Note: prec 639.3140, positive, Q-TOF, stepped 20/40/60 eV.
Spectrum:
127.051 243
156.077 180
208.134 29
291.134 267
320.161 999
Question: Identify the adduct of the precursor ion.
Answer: [2M+H]+
Question: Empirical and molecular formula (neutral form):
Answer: C16H21N3O4
Question: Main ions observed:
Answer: 320.161 C16H22N3O4+, 291.134 C15H19N2O4+, 156.077 C6H10N3O2+, 127.051 C5H7N2O2+
Question: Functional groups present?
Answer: amide; urea; benzene ring
Question: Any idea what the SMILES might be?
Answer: CC1(C)Cc2cccc(OCCNC(=O)C3CNC(=O)N3)c2O1
